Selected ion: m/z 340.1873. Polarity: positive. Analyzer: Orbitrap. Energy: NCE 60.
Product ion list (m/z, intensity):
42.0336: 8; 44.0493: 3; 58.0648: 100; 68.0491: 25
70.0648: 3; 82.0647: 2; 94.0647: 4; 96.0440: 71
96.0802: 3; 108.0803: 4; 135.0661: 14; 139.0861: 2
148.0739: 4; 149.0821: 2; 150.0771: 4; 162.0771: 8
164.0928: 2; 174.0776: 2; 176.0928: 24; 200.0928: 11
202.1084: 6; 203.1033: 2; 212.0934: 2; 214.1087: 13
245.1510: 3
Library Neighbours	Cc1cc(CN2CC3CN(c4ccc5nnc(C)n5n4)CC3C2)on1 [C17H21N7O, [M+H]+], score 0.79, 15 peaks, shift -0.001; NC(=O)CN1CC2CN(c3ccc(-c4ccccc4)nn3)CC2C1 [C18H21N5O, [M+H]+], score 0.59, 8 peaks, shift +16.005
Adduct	[M+H]+
Neutral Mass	339.1808
Candidate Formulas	C13H26FN3O6 (-1.6 ppm), C17H21N7O (-2.2 ppm), C10H26N7O4P (+4.8 ppm); 17 CHNOPSFCl formulas within 5 ppm
Formula	C17H21N7O
Smiles	c1c(C)noc1CN1CC2CN(c3ncnc4c3ncn4C)CC2C1
